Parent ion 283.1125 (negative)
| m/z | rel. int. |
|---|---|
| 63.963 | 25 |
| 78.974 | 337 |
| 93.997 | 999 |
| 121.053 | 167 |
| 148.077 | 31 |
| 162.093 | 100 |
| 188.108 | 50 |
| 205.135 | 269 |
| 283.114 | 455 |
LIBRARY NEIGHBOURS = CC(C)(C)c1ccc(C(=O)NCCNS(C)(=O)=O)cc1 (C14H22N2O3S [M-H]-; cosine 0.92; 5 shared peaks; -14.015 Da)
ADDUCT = [M-H]-
NEUTRAL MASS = 284.1195
FORMULA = C13H20N2O3S
FRAGMENTS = 205.135 C12H17N2O-, 188.108 C12H14NO-, 162.093 C10H12NO-, 148.077 C9H10NO-, 121.053 C7H7NO-, 93.997 CH4NO2S-, 78.974 HNO2S-
SMILES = Cc1ccc2c(c1)OC(C)CN2CCNS(C)(=O)=O
INSTRUMENT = Bruker timsTOF Pro 2
COLLISION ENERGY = 20/40/60 eV combined
CCS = 168.5
